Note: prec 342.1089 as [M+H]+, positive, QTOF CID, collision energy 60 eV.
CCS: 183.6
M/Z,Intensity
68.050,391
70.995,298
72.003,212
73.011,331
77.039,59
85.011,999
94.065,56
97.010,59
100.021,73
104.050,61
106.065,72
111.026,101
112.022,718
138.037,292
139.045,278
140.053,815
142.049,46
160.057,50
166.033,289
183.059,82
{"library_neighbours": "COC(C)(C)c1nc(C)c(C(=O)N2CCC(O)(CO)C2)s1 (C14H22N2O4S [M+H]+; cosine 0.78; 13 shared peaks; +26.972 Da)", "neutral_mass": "341.1010", "candidate_formulas": "C15H17F2N3O2S (+2.0 ppm), C12H21ClF5NS (+3.8 ppm), C11H20ClN3O7 (+7.8 ppm); 81 CHNOPSFCl formulas within 10 ppm", "formula": "C15H17F2N3O2S", "fragments": "183.059 C8H11N2OS+, 166.033 C8H8NOS+, 139.045 C7H9NS+, 138.037 C7H8NS+, 112.022 C5H6NS+, 100.021 C4H6NS+, 94.065 C6H8N+, 68.050 C4H6N+", "smiles": "Cc1nc(C2CC2)sc1C(=O)NC(C)(C)c1cc(C(F)F)on1"}
